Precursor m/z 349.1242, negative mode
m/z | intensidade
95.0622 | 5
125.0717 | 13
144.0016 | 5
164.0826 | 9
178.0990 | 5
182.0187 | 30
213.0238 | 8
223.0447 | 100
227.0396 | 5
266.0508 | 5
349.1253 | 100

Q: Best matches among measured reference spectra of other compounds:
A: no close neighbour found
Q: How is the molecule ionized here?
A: [M-H]-
Q: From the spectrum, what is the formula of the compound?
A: C17H20ClFN4O
Q: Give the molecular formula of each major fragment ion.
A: 223.0447 C11H9ClFN2-; 213.0238 C9H7ClFN2O-; 182.0187 C9H6ClFN-; 164.0826 C8H10N3O-; 125.0717 C6H9N2O-
Q: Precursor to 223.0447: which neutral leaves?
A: C6H10N2O
Q: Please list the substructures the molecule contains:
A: amide, aniline nitrogen, benzene ring, piperazine, pyrazole, aryl fluoride, aryl chloride
Q: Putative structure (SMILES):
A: Cc1[nH]nc(C(=O)N2CCN(c3ccc(Cl)c(F)c3)CC2C)c1C
Q: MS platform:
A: Bruker timsTOF Pro 2
Q: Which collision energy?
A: 20 eV
Q: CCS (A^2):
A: 189.5
